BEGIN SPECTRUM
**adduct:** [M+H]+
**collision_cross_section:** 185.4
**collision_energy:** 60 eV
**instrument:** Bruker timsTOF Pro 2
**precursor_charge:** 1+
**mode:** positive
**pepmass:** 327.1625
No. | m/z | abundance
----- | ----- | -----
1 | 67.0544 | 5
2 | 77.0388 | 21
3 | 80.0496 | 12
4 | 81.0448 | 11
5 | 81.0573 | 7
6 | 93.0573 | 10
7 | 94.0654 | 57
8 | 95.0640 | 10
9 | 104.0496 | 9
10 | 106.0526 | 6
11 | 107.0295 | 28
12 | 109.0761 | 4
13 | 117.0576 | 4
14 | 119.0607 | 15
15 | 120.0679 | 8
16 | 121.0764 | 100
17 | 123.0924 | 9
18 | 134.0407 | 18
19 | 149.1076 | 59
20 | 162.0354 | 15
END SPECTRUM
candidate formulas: C10H21ClF2N8 (+2.0 ppm), C18H19FN4O (+2.9 ppm), C18H22N4S (-4.0 ppm); 39 CHNOPSFCl formulas within 10 ppm
formula: C18H19FN4O
smiles: CCn1ncc2c1CCCC2NC(=O)c1cc2cc(F)ccc2[nH]1
